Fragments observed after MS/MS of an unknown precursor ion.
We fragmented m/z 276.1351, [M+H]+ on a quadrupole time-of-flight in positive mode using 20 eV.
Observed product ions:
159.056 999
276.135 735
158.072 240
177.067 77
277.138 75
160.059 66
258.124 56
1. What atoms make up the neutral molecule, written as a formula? C14H17N3O3
2. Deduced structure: C1(NC(=O)c2cccc3[nH]c(C)nc23)CC(O)C(O)C1
3. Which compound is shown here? N-[(1R,3R,4S)-3,4-dihydroxycyclopentyl]-2-methyl-1H-1,3-benzodiazole-4-carboxamide
